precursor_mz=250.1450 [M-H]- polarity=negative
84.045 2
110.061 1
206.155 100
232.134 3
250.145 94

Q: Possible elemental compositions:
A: C14H21NO3 (+0.5 ppm), C7H21N7OS (-2.2 ppm), C7H18FN7O2 (+6.7 ppm); 8 CHNOPSFCl formulas within 10 ppm
Q: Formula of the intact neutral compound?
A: C14H21NO3
Q: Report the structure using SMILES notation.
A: O=C(O)C1CC1C(=O)NC1CCCC(C2CC2)C1
Q: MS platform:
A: Bruker timsTOF Pro 2
Q: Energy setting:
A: 20 eV
Q: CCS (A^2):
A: 162.1
